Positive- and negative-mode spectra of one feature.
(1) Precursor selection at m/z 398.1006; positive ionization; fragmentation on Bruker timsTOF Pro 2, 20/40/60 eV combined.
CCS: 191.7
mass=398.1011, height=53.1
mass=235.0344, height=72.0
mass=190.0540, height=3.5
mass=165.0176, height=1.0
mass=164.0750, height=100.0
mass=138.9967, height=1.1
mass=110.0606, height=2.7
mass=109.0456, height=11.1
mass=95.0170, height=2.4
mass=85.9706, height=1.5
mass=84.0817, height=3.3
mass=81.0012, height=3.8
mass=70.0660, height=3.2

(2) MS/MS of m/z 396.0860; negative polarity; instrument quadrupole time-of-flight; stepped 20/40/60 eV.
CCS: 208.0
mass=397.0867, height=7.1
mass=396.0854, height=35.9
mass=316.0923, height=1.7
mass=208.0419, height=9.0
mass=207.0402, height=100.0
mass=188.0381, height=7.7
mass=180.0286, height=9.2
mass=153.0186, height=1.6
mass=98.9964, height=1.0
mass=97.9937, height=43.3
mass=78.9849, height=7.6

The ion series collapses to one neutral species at 397.0933 from 398.1006 as [M+H]+; 397.0933 from 396.0860 as [M-H]-.
{"formula": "C17H20FN3O3S2", "fragments": "from the [M+H]+ precursor, 235.0344 C11H8FN2OS+, 190.0540 C7H12NO3S+, 164.0750 C6H14NO2S+, 109.0456 C7H6F+, 81.0012 CH5O2S+", "smiles": "CS(=O)(=O)CC1CCCN1C(=O)Nc1ncc(Cc2ccc(F)cc2)s1", "name": "(2R)-N-{5-[(4-fluorophenyl)methyl]-1,3-thiazol-2-yl}-2-(methanesulfonylmethyl)pyrrolidine-1-carboxamide"}
